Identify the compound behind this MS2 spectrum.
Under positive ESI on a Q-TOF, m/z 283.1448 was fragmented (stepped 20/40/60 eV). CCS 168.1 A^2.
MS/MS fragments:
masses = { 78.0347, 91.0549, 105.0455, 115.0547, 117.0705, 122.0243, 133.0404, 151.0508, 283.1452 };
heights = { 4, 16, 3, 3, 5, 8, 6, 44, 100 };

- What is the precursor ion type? [M+H]+
- Proposed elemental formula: C17H18N2O2
- Contained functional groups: carboxylic acid, aniline nitrogen, benzene ring, pyridine, pyrrolidine
- Elucidated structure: O=C(O)c1ccc(N2CCC(Cc3ccccc3)C2)nc1
